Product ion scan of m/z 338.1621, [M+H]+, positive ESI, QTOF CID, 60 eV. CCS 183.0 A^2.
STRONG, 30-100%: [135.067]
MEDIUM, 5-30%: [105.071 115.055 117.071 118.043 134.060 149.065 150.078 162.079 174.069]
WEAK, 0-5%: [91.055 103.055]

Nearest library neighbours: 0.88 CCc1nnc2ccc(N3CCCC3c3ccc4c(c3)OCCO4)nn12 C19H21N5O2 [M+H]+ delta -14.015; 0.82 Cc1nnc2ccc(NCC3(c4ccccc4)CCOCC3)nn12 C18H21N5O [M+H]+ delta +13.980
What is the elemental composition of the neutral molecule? C18H19N5O2
PRECURSOR_FORMULA: C18H20N5O2+
For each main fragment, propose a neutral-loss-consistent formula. 162.079 C7H8N5+, 150.078 C6H8N5+, 135.067 C6H7N4+, 134.060 C8H8NO+, 115.055 C9H7+
Key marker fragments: 91.055 = benzyl/tropylium
Structural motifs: benzene ring; pyrrolidine
What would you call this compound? 2-(2,3-dihydro-1,4-benzodioxin-6-yl)-1-{3-methyl-[1,2,4]triazolo[4,3-b]pyridazin-6-yl}pyrrolidine
Proposed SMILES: Cc1nnc2ccc(N3CCCC3c3ccc4c(c3)OCCO4)nn12
